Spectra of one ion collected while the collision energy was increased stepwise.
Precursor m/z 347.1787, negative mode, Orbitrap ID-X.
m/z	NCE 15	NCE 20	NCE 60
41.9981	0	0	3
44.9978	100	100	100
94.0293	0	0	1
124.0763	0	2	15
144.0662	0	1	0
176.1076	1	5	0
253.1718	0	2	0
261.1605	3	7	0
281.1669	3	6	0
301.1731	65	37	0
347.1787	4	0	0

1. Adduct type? [M+HCOO]-
2. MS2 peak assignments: 301.1731 C15H23F2N2O2-, 124.0763 C7H10NO-
3. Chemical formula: C15H24F2N2O2
4. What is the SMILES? CC(C)NC(=O)C1CCCC(NC(=O)C2C(C)C2(F)F)C1
